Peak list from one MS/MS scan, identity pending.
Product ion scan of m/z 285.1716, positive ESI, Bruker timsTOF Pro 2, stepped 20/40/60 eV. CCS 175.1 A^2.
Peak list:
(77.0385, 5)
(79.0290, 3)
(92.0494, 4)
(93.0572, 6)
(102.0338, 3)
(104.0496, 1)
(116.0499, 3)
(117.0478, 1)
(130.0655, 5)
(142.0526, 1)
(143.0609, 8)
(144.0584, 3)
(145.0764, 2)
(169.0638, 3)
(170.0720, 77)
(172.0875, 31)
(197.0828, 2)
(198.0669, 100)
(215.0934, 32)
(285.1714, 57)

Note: [M+H]+ assumed; M = 285.1716 - 1.0073 = 284.1643 Da.
Tolerance 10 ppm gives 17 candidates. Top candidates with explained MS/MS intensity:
C8H22ClFN8 +1.1 ppm, 48%
C16H20N4O +2.2 ppm, 97%
C12H25FO6 +2.8 ppm, 12%
C16H28S2 +3.8 ppm, 13%
C9H17FN10 +7.6 ppm, 50%
Fragment-based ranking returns C16H20N4O; error = +2.2 ppm, RDBE = 9.
Fragment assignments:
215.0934 C11H11N4O+, loss of C5H10
198.0669 C11H8N3O+, loss of C5H13N
172.0875 C10H10N3+, loss of C6H11NO
170.0720 C10H8N3+, loss of C6H13NO
143.0609 C9H7N2+, loss of C7H14N2O
130.0655 C9H8N+, loss of C7H13N3O
93.0572 C6H7N+, loss of C10H14N3O
92.0494 C6H6N+, loss of C10H15N3O
77.0385 C6H5+, loss of C10H16N4O; phenyl
This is N-(3-methylbutan-2-yl)-3-[(pyrimidin-2-yl)amino]benzamide (C16H20N4O): CC(C)C(C)NC(=O)c1cccc(Nc2ncccn2)c1
